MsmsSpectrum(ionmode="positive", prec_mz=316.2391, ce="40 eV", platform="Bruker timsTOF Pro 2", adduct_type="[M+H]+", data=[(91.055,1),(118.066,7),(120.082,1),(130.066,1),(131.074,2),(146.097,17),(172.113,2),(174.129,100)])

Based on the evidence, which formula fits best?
C19H29N3O
Give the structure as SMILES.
C1CCC(NC(=O)N(C)Cc2ccccc2N2CCCCC2)C1
